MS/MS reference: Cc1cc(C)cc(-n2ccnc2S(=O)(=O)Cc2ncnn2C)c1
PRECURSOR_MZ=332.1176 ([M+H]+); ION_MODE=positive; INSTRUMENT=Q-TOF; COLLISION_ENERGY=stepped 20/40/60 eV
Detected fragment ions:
96.0561 31 C4H6N3+
130.0660 7
131.0740 8
132.0811 5
144.0815 8
160.0764 10
173.1083 32 C11H13N2+
176.0450 5
191.0645 5 C10H11N2S+
203.0644 11 C11H11N2S+
219.0593 9 C11H11N2OS+
221.0750 14 C11H13N2OS+
268.1564 100
332.1179 43 C15H18N5O2S+
Collision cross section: 176.1
